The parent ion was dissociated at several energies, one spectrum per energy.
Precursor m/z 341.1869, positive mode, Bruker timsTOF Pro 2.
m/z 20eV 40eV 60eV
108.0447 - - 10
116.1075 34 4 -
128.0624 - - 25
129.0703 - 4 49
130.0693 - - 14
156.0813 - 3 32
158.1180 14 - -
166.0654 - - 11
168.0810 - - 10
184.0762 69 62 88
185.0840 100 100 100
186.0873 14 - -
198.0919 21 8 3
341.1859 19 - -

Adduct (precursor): [M+H]+. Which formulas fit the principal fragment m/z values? 198.0919 C13H12NO+; 185.0840 C12H11NO+; 184.0762 C12H10NO+; 166.0654 C12H8N+; 158.1180 C8H16NO2+; 156.0813 C11H10N+; 116.1075 C6H14NO+; 108.0447 C6H6NO+. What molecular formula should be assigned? C20H24N2O3. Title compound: 1-(2,6-dimethylmorpholin-4-yl)-2-[4-(phenylamino)phenoxy]ethan-1-one. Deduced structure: CC1CN(C(=O)COc2ccc(Nc3ccccc3)cc2)CC(C)O1.
